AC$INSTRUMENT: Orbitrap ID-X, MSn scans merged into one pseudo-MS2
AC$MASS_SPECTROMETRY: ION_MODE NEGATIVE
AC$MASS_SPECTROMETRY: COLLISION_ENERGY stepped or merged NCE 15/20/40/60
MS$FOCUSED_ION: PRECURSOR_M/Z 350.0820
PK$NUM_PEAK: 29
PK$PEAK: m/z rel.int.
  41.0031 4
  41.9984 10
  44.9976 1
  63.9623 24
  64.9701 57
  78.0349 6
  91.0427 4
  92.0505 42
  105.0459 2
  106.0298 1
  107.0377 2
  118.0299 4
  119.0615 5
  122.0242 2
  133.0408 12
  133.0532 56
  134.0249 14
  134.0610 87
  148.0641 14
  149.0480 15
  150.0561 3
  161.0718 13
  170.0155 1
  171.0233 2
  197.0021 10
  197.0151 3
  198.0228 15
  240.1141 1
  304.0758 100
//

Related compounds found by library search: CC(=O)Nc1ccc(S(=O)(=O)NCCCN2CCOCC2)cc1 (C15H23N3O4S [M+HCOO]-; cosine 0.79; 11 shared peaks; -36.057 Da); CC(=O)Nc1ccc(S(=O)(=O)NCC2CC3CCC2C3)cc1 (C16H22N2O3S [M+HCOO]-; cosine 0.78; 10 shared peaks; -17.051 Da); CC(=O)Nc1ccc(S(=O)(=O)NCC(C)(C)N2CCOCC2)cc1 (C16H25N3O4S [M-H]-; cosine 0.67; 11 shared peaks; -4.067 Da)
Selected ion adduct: [M+HCOO]-
Top-ranked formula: C14H15N3O3S
Rings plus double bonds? 9
Structure, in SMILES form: C(NS(=O)(=O)c1ccc(NC(C)=O)cc1)c1cccnc1
